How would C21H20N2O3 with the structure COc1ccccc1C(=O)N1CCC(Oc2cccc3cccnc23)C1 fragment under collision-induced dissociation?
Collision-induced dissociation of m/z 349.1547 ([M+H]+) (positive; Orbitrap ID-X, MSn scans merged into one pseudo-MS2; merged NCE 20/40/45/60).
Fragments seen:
135.044(100) / 349.154(75)
95.049(45) / 92.026(36)
51.023(24) / 77.038(16)
105.045(12) / 63.023(11)
198.091(9) / 64.031(8)
53.039(6) / 79.054(6)
146.060(5) / 54.046(4)
105.033(2) / 204.102(2)
